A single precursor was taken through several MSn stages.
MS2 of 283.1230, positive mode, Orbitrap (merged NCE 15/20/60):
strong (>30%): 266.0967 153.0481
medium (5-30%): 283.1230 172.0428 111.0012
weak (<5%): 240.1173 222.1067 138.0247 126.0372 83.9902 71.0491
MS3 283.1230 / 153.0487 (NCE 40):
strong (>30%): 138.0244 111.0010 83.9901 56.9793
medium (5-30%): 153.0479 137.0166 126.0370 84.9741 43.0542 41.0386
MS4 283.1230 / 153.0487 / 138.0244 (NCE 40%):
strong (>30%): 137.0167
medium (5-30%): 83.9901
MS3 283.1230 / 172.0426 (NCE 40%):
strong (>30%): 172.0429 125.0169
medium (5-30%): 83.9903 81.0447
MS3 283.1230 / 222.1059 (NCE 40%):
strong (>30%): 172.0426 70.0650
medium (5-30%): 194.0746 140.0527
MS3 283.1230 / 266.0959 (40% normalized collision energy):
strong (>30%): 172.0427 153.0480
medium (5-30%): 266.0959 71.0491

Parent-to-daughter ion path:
C12H19N4O2S+, minus C5H10N2O2 gives C7H9N2S+, minus CH3 gives C6H6N2S+
C12H19N4O2S+, minus CH3NO2 gives C11H16N3S+
C12H19N4O2S+, minus H3N gives C12H16N3O2S+
Adduct	[M+H]+
Formula	C12H18N4O2S
Smiles	c1sc(C(C)C)nc1C(=O)NC1CCN(C(N)=O)C1
